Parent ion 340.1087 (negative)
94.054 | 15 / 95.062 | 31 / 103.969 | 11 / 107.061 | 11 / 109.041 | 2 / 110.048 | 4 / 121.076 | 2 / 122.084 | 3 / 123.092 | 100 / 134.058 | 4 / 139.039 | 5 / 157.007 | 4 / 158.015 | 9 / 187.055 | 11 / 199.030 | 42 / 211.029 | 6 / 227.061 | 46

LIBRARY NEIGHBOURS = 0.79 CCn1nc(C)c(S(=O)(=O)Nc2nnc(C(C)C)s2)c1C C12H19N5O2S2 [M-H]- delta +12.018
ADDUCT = [M-H]-
CANDIDATE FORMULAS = C13H19N5O4S (+0.6 ppm), C13H17ClFN7O (-2.2 ppm), C11H21FN3O6P (+2.3 ppm), C15H20ClF4NO (-2.9 ppm), C16H21FNO4P (-9.5 ppm); 62 CHNOPSFCl formulas within 10 ppm
FORMULA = C13H19N5O4S
SMILES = n1c(C)c(S(=O)(=O)Nc2cc(C(=O)OC)n(C)n2)c(C)n1CC
NAME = methyl 3-(1-ethyl-3,5-dimethyl-1H-pyrazole-4-sulfonamido)-1-methyl-1H-pyrazole-5-carboxylate
INSTRUMENT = Bruker timsTOF Pro 2
COLLISION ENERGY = 60 eV
CCS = 180.9
